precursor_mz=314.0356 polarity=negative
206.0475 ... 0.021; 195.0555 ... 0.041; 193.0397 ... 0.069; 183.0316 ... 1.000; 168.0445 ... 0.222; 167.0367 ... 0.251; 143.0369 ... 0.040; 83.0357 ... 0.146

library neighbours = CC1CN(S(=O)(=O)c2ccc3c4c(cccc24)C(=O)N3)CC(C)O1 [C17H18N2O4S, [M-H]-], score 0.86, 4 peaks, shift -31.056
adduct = [M-H]-
candidate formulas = C13H9N5O3S (+0.8 ppm), C8H4F3N9O2 (-3.6 ppm), C8H15ClF4NO3P (+4.6 ppm); 37 CHNOPSFCl formulas within 5 ppm
formula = C13H9N5O3S
fragments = 83.0357 C2H3N4-
name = 2-oxo-N-(1H-1,2,4-triazol-5-yl)-1,2-dihydrobenzo[cd]indole-6-sulfonamide
smiles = O=C1Nc2ccc(S(=O)(=O)Nc3ncn[nH]3)c3cccc1c23
instrument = Orbitrap ID-X
collision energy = NCE 60%
